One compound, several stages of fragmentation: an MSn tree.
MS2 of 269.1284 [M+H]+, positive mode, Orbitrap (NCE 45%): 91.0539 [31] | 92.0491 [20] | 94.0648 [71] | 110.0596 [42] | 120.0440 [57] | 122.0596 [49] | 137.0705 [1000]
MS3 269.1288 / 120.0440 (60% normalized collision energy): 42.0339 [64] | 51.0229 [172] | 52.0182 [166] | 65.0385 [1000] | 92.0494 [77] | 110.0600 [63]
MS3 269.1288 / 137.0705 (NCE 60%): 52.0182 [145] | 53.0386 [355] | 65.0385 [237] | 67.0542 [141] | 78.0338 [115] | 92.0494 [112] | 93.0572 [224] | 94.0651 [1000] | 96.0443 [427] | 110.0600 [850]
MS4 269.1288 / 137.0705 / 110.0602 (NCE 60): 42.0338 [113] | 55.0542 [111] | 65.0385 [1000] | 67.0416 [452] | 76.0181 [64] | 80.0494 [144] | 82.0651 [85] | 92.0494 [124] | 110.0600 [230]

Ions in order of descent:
C16H17N2O2+, minus C9H11NO gives C7H6NO+
C16H17N2O2+, minus C9H8O gives C7H9N2O+, minus CHN gives C6H8NO+
{"formula": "C16H16N2O2", "smiles": "Cc1ccc(C(=O)NC2c3ccccc3CC2O)cn1"}
